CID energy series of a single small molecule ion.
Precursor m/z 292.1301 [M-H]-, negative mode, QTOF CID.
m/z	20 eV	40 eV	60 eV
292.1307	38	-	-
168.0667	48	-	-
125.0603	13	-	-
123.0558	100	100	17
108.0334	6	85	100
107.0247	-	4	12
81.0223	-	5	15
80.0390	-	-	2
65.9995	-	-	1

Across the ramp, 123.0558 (C6H7N2O-) is the base peak at the low end and 108.0334 (C5H4N2O-) at the high end.
{"fragments": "168.0667 C8H10NO3-; 125.0603 C7H9O2-; 123.0558 C6H7N2O-; 108.0334 C5H4N2O-; 107.0247 C5H3N2O-; 81.0223 C4H3NO-", "formula": "C14H19N3O4", "smiles": "COc1cc(NC(=O)NC2CCC(C(=O)O)CC2)ccn1"}
